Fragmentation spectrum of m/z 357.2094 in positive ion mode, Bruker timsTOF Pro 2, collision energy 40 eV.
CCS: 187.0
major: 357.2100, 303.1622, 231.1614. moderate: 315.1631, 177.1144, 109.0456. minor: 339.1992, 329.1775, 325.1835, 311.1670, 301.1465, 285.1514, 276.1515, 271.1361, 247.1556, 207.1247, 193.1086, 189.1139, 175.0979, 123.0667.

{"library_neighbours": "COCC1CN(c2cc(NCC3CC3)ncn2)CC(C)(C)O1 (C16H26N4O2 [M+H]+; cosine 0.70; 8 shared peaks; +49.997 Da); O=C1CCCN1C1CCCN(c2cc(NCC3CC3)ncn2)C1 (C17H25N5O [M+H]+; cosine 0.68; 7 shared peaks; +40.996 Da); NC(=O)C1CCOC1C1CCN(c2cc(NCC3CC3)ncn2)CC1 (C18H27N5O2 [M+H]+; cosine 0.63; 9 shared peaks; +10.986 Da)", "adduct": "[M+H]+", "neutral_mass": "356.2012", "formula": "C20H25FN4O", "precursor_ion": "C20H26FN4O+", "fragments": "315.1631 C17H20FN4O+; 303.1622 C16H20FN4O+; 109.0456 C7H6F+", "diagnostic_ions": "109.0456 = fluorobenzyl", "rdbe": "10", "smiles": "OCC1(Cc2ccc(F)cc2)CCN(c2cc(NCC3CC3)ncn2)C1"}
